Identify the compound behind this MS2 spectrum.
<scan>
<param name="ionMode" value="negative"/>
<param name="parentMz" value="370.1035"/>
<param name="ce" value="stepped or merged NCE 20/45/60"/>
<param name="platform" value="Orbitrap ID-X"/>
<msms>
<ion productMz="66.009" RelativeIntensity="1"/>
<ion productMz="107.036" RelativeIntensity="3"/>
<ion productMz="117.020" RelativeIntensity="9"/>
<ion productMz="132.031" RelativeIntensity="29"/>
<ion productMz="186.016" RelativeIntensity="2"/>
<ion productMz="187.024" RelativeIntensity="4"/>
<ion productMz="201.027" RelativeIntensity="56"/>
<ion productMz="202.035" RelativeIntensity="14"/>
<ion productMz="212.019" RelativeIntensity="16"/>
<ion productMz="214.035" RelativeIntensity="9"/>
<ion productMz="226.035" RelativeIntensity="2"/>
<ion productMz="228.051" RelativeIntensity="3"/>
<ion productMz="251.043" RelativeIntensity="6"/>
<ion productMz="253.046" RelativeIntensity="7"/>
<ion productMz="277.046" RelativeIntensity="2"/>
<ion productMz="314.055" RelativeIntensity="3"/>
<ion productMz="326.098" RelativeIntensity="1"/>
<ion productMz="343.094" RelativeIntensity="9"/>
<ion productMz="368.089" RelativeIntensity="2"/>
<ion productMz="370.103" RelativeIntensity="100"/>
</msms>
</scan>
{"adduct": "[M-H]-", "formula": "C17H12F3N7", "smiles": "FC(F)(F)c1nc(N2Cc3cnn(-c4ccccc4)c3C2)c2[nH]cnc2n1"}
